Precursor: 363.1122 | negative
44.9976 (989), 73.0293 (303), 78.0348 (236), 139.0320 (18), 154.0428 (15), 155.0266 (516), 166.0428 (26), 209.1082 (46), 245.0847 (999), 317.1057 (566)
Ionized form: [M+HCOO]-
Neutral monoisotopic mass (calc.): 318.1135
Formula: C17H19ClN2O2
Major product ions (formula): 317.1057 C17H18ClN2O2-, 245.0847 C14H14ClN2-, 155.0266 C8H8ClO-, 78.0348 C5H4N-, 73.0293 C3H5O2-
Which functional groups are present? amide, benzene ring, pyridine, aryl chloride
Structural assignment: Cc1cc(OC(C)C(=O)NCc2cccnc2)cc(C)c1Cl
MS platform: Orbitrap ID-X, MSn scans merged into one pseudo-MS2
Which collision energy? NCE 15/20/40/60 merged
